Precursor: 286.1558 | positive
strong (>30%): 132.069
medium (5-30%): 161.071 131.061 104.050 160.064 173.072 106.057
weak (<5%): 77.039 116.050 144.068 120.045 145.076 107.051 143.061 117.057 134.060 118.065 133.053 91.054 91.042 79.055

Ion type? [M+H]+. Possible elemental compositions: C7H21FN7O2P (+2.4 ppm), C16H19N3O2 (+2.8 ppm), C14H24NO3P (-3.0 ppm), C8H23N5O4S (+5.1 ppm), C10H21F2N3O4 (-5.2 ppm); 21 CHNOPSFCl formulas within 10 ppm. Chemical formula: C16H19N3O2. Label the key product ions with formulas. 161.071 C9H9N2O+, 132.069 C8H8N2+, 131.061 C8H7N2+. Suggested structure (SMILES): O=C(COc1cccc(-n2ccnc2)c1)NCC1CCC1. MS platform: Bruker timsTOF Pro 2. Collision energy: 60 eV. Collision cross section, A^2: 173.2.
